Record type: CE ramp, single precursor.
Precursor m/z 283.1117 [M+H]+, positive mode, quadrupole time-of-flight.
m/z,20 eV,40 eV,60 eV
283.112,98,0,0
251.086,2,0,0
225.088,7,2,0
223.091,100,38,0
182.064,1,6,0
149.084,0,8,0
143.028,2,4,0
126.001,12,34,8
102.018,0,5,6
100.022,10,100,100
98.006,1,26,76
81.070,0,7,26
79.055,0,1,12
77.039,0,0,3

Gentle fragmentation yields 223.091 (C11H15N2OS+) as the main ion, while stronger fragmentation makes 100.022 (C4H6NS+) the main ion.
Q: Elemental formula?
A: C13H18N2O3S
Q: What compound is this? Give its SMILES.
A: COC(=O)C1(NC(=O)c2cnc(C)s2)CCCCC1
